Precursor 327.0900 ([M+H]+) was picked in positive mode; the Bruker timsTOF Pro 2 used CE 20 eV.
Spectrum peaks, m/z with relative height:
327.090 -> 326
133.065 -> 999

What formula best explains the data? C18H15ClN2O2
Any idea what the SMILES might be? O=c1[nH]c(CCc2ccc3c(c2)CCO3)nc2ccc(Cl)cc12
